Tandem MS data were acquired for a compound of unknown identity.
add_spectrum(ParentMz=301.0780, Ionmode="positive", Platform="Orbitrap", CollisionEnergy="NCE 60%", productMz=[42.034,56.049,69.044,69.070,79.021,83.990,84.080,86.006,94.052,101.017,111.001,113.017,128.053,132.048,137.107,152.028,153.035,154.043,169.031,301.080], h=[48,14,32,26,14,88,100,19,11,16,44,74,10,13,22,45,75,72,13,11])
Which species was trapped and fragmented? [M+H]+
Theoretical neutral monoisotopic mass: 300.0715
The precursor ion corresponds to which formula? C11H17N4O2S2+
Can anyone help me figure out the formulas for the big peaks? 154.043 C6H8N3S+; 153.035 C6H7N3S+; 152.028 C6H6N3S+; 86.006 C3H4NS+; 84.080 C5H10N+; 83.990 C3H2NS+; 69.070 C5H9+; 42.034 C2H4N+
What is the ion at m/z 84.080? C5H10N+
What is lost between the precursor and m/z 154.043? C5H9NO2S
Signature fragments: 84.080 = tetrahydropyridinium (piperidine type)
Which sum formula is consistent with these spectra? C11H16N4O2S2
Index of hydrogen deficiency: 6
Which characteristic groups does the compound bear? sulfonamide; piperidine; imidazole
Report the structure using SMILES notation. Cc1nn2c(S(=O)(=O)N3CCCCC3)c(C)nc2s1
What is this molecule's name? 1-({2,6-DIMETHYLIMIDAZO[2,1-B][1,3,4]THIADIAZOL-5-YL}SULFONYL)PIPERIDINE
